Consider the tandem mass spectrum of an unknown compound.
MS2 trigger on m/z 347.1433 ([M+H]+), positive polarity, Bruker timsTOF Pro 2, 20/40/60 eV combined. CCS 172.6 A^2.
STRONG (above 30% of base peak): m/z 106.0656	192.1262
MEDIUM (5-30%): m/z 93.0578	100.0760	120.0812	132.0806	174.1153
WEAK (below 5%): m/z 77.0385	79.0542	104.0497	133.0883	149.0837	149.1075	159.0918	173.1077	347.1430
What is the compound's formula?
C18H22N2O3S
Predicted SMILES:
CC(=O)NCCCN(c1ccccc1)S(=O)(=O)c1cccc(C)c1
